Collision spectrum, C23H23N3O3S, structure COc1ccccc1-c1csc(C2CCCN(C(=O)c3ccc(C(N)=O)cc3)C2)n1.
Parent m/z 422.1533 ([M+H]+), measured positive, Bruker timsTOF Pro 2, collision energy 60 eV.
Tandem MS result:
- abundant, 30-100%: 103.0182 [C7H3O+]	120.0447 [C7H6NO+]	148.0398 [C8H6NO2+]	242.0639 [C14H12NOS+]
- less abundant, 5-30%: 75.0230 [C6H3+]	150.0138	165.0376	228.0481 [C13H10NOS+]	243.0706 [C14H13NOS+]	258.0953 [C15H16NOS+]
CCS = 202.1
